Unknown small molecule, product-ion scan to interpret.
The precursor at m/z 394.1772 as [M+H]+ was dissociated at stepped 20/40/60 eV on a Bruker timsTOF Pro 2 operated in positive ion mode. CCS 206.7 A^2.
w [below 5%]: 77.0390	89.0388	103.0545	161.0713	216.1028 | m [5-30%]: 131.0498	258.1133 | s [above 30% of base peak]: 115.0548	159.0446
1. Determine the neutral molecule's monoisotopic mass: 393.1689
2. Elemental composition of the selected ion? C22H24N3O4+
3. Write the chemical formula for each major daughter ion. 258.1133 C15H16NO3+; 159.0446 C10H7O2+; 115.0548 C9H7+
4. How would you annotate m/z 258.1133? C15H16NO3+
5. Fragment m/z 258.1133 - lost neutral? C7H8N2O
6. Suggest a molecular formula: C22H23N3O4
7. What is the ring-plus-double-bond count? 13
8. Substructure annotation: amide, benzene ring
9. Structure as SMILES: CCN(CCC(=O)Nc1ccc(C(N)=O)cc1)C(=O)C1=Cc2ccccc2OC1
